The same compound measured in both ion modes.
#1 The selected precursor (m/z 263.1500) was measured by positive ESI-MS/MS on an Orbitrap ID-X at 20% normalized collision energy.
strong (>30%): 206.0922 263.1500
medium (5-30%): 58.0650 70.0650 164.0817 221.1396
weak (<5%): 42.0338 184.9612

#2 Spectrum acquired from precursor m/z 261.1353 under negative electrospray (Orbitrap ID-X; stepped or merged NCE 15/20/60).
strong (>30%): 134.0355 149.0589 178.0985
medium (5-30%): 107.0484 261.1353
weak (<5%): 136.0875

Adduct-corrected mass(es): 262.1427 from 263.1500 as [M+H]+; 262.1426 from 261.1353 as [M-H]-.
1. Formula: C13H18N4O2
2. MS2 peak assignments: from the [M-H]- precursor, 178.0985 C9H12N3O-, 149.0589 C7H7N3O-, 134.0355 C6H4N3O-, 107.0484 C5H5N3-
3. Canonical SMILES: CCN(C(C)=O)c1ccc(NC(=O)NC2CC2)cn1
